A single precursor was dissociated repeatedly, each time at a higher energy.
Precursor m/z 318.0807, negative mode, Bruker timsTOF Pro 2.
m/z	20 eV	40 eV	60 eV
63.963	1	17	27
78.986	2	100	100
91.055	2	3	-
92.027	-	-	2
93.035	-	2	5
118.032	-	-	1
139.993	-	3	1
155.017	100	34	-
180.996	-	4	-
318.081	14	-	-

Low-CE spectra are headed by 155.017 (C7H7O2S-); high-CE spectra are headed by 78.986 (CH3O2S-).
adduct: [M-H]-
fragments: 155.017 C7H7O2S-, 78.986 CH3O2S-, 63.963 O2S-
formula: C16H17NO4S
smiles: COc1ccc(CNC(=O)c2ccccc2S(C)(=O)=O)cc1
